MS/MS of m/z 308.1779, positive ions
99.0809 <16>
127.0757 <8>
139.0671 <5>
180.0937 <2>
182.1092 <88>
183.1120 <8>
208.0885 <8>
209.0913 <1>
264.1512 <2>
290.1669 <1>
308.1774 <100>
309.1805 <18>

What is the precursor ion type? [M+H]+. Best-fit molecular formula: C16H22FN3O2. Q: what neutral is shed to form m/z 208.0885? C6H12O. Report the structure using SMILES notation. N1(C(=O)C2CCCOC2C)CCN(c2ncccc2F)CC1. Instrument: Bruker timsTOF Pro 2. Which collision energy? 20 eV.
